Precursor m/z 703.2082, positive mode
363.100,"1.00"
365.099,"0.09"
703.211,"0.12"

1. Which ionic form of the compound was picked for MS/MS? [2M+Na]+
2. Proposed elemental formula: C15H20N2O5S
3. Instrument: Bruker timsTOF Pro 2
4. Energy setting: 20 eV
5. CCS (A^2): 241.0
